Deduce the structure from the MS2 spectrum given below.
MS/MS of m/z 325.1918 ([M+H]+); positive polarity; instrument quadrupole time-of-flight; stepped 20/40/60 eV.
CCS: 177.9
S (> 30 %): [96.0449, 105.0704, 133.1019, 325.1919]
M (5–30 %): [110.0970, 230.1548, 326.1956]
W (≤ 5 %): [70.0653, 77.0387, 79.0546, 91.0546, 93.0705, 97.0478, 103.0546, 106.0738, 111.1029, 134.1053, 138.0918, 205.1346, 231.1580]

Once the [M+H]+ adduct is accounted for, M = 325.1918 - 1.0073 = 324.1845 Da.
Note: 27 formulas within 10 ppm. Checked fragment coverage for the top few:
C17H25FN2O3 -1.2 ppm, 86%
C20H24N2O2 +2.3 ppm, 86%
C13H21FN8O +7.1 ppm, 85%
C17H28N2O2S -8.1 ppm, 86%
Tie-break: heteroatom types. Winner C20H24N2O2 (+2.3 ppm, RDBE 10); runner-up C17H25FN2O3 needs more element kinds.
Assigned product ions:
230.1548 C15H20NO+, loss of C5H5NO
205.1346 C12H17N2O+, loss of C8H8O
133.1019 C10H13+, loss of C10H12N2O2
110.0970 C7H12N+, loss of C13H13NO2
96.0449 C5H6NO+, loss of C15H19NO
What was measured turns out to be Cc1ccccc1C(C)(C)C(=O)N1CCC(Oc2cccnc2)C1, i.e. C20H24N2O2.
